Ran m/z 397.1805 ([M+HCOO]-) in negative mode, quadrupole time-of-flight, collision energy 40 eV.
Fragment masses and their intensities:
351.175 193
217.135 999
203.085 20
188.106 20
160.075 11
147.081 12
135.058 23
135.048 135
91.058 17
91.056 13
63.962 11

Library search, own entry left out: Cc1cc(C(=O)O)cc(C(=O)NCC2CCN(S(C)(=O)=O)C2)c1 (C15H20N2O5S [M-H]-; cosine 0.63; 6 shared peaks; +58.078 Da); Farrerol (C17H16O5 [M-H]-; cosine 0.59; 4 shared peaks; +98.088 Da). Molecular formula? C18H28N2O3S. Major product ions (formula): 351.175 C18H27N2O3S-, 217.135 C13H17N2O-, 135.048 C5H11O2S-. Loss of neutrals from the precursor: CH2O2 (formic acid from the adduct) to 351.175. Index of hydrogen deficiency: 6. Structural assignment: Cc1ccccc1C(=O)NC1CCN(S(=O)(=O)CC(C)(C)C)CC1. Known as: N-[1-(2,2-dimethylpropanesulfonyl)piperidin-4-yl]-2-methylbenzamide.
